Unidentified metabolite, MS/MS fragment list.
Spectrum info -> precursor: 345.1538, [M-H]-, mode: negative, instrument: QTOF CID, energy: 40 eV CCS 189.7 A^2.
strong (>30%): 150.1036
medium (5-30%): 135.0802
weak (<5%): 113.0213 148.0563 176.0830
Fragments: 150.1036 C8H12N3-
Formula: C18H20F2N4O
Rdbe: 10
Smiles: CC(C)(C)c1ncc(NC(=O)N2CCc3c(F)ccc(F)c3C2)cn1
